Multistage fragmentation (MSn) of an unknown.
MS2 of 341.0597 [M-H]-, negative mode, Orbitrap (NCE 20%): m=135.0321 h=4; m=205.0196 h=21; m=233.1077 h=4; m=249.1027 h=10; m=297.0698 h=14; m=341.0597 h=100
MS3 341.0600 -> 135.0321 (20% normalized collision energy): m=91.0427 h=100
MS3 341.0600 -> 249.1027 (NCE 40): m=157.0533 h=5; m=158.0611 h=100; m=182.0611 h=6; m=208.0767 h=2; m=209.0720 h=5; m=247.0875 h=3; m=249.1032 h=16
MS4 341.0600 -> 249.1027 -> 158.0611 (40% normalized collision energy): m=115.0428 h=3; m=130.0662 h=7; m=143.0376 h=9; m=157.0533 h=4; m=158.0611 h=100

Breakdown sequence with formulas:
C17H13N2O4S- -(C10H8NO2S)-> C7H5NO2-
formula: C17H14N2O4S
smiles: Cc1cc(S(=O)(=O)Nc2cccc(C(=O)O)c2)c2ncccc2c1
name: 3-(6-methylquinoline-8-sulfonamido)benzoic acid
